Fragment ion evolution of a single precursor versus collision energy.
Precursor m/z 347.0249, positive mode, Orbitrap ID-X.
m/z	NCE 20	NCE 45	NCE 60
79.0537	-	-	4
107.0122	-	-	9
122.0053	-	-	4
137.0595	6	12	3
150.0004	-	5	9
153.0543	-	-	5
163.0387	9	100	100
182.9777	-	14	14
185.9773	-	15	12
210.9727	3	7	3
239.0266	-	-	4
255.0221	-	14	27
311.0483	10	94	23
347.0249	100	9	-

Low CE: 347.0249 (C16H12ClN2O3S+) most intense. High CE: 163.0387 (C9H7O3+) most intense.
{"adduct": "[M+H]+", "fragments": "311.0483 C16H11N2O3S+, 255.0221 C13H7N2O2S+, 182.9777 C7H4ClN2S+, 163.0387 C9H7O3+, 137.0595 C8H9O2+", "formula": "C16H11ClN2O3S", "smiles": "s1cnc2c(Cl)ccc(NC(=O)c3ccc4c(c3)OCCO4)c12"}
